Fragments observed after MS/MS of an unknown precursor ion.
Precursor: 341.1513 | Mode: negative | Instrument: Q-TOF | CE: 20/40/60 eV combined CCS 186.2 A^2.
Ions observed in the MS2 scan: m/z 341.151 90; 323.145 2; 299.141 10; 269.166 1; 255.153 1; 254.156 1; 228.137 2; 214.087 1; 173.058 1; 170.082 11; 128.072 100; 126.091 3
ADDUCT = [M-H]-
PRECURSOR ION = C19H21N2O4-
FORMULA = C19H22N2O4
RDBE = 10
SMILES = CC(=O)N1C=Cc2ccccc2C1CC(=O)NC1(C(=O)O)CCCC1
